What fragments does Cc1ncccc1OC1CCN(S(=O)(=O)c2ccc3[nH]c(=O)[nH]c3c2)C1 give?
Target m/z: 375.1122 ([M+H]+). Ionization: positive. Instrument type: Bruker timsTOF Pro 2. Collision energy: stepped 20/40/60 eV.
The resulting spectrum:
abundant	375.113 133.041 110.061
less abundant	197.002 149.036 105.045 70.066
low abundance	82.065
CCS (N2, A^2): 188.8
